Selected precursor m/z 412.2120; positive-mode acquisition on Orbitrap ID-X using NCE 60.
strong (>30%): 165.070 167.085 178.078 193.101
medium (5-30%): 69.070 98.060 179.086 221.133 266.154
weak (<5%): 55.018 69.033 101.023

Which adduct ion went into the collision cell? [M+H]+. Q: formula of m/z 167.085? C13H11+. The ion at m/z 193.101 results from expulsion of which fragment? C9H17NO5. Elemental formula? C24H29NO5. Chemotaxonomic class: Biphenyls and derivatives. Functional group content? carboxylic acid; ester; amide; benzene ring. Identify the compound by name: Sacubitril. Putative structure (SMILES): CCOC(=O)C(C)CC(Cc1ccc(-c2ccccc2)cc1)NC(=O)CCC(=O)O.
